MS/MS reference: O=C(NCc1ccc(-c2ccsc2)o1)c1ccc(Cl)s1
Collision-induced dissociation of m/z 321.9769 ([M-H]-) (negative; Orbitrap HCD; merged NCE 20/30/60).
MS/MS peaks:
41.9981 11
80.9800 40
116.9569 100
321.9763 10
